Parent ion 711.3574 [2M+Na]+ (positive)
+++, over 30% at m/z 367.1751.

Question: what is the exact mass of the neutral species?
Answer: 344.1848
Question: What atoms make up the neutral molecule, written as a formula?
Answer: C18H24N4O3
Question: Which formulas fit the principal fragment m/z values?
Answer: 367.1751 C18H24N4NaO3+
Question: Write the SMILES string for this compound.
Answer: COc1c(C)cnc(CN2CC3COCC3(c3nnc(C)o3)C2)c1C
Question: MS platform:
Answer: Bruker timsTOF Pro 2
Question: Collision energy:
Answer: 40 eV
Question: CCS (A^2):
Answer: 258.4
